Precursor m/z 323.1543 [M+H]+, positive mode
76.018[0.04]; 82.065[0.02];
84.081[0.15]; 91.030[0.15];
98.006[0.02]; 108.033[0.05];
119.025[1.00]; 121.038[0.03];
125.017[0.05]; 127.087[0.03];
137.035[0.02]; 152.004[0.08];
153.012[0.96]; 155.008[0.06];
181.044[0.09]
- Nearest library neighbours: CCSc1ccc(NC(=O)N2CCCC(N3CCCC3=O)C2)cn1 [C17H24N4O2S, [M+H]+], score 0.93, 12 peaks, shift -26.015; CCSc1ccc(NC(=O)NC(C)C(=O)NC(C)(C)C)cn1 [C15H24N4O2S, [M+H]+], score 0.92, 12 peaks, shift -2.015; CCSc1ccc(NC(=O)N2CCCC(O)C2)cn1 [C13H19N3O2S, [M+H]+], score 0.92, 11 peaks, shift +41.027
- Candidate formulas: C9H21F3N4O5 (+1.9 ppm), C15H22N4O2S (+2.1 ppm), C10H17F3N8O (-2.2 ppm), C8H22F3N6O2P (-7.4 ppm); 39 CHNOPSFCl formulas within 10 ppm
- Empirical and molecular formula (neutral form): C15H22N4O2S
- What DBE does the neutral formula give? 7
- In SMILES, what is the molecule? CCSc1ccc(NC(=O)N2CCCC(NC(C)=O)C2)cn1
- Name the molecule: 3-acetamido-N-[6-(ethylsulfanyl)pyridin-3-yl]piperidine-1-carboxamide
- Which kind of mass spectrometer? Bruker timsTOF Pro 2
- Energy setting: 60 eV
- Collision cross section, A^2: 178.7
